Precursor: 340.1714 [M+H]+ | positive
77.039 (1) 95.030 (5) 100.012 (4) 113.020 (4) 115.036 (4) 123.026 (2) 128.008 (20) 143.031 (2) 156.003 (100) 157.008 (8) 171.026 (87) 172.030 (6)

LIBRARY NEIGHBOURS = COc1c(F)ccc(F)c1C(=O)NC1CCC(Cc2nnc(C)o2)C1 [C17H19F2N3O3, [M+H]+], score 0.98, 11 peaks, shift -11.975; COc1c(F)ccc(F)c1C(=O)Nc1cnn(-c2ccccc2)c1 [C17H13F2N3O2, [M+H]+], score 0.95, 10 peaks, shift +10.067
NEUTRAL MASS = 339.1646
CANDIDATE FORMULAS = C8H21F4N7O3 (-0.2 ppm), C18H23F2NO3 (-1.4 ppm), C21H22FNO2 (+2.0 ppm); 38 CHNOPSFCl formulas within 10 ppm
FORMULA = C18H23F2NO3
FRAGMENTS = 171.026 C8H5F2O2+, 156.003 C7H2F2O2+, 128.008 C6H2F2O+, 115.036 C6H5F2+, 113.020 C6H3F2+, 100.012 C5H2F2+, 95.030 C6H4F+
RDBE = 7
GROUPS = amide; alcohol; methoxy; benzene ring; piperidine; aryl fluoride
SMILES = c1(C(=O)N2CCC3(CCC(O)CC3)CC2)c(F)ccc(F)c1OC
INSTRUMENT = Bruker timsTOF Pro 2
COLLISION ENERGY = 60 eV
CCS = 177.6
